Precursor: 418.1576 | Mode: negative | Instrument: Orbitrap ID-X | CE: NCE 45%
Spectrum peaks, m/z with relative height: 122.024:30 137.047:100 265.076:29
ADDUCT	[M-H]-
NEUTRAL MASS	419.1645
CANDIDATE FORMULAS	C24H22FN3O3 (+0.9 ppm), C16H23F6N3O3 (+1.2 ppm), C16H21N9O5 (-4.0 ppm); 74 CHNOPSFCl formulas within 5 ppm
FORMULA	C24H22FN3O3
PRECURSOR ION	C24H21FN3O3-
NAME	N-(2,5-dimethoxyphenyl)-3-[2-(4-fluorophenyl)imidazo[1,2-a]pyridin-3-yl]propanamide
SMILES	c1(CCC(=O)Nc2cc(OC)ccc2OC)c(-c2ccc(F)cc2)nc2ccccn12
